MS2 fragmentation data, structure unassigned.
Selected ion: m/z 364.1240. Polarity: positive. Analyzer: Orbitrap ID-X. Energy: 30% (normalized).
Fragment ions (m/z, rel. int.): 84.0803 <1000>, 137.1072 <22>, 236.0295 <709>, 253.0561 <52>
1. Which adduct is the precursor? [M+H]+
2. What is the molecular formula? C18H22ClN3OS
3. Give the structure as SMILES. Cc1sc(C(C)NC(=O)C2CCCCN2)nc1-c1ccc(Cl)cc1
